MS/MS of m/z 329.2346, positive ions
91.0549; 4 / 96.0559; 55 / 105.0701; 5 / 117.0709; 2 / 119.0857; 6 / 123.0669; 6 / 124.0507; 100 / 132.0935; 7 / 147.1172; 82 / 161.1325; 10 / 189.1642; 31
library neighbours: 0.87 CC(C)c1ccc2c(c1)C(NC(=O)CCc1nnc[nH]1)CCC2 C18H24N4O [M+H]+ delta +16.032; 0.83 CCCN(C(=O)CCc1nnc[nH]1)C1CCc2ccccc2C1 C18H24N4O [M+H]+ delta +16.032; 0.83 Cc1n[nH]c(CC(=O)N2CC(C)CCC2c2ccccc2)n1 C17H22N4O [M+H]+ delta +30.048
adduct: [M+H]+
neutral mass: 328.2263
formula: C19H28N4O
precursor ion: C19H29N4O+
smiles: CC(C)(C)c1ccc(C(C)(C)CNC(=O)CCc2nnc[nH]2)cc1
instrument: Bruker timsTOF Pro 2
collision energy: 40 eV
ccs: 188.9
